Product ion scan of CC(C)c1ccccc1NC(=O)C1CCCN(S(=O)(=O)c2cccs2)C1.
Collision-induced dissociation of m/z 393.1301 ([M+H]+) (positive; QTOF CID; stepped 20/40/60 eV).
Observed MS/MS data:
Mass: 82.995,83.073,98.990,136.113,146.097,146.958,148.953,166.069,175.984,178.069,230.031,232.027,258.026,260.022,351.084,393.131
int: 6,3,20,15,3,100,10,5,24,13,68,7,51,5,4,37
ann: C4H3S+,C5H9N+,-,C9H14N+,C10H12N+,C4H3O2S2+,-,-,C5H6NO2S2+,-,C9H12NO2S2+,-,C10H12NO3S2+,-,C16H19N2O3S2+,C19H25N2O3S2+
